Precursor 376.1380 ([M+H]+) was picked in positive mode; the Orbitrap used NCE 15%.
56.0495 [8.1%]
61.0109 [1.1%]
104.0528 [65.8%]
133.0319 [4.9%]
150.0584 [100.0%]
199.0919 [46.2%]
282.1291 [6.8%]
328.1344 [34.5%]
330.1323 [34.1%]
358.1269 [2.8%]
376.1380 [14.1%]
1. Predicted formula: C20H22FNO3S
2. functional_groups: carboxylic acid, amide, thioether, benzene ring, aryl fluoride
3. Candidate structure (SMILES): CSCCC(NC(=O)C(C)c1ccc(-c2ccccc2)c(F)c1)C(=O)O
4. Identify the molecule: Flurbiprofen L-methionine
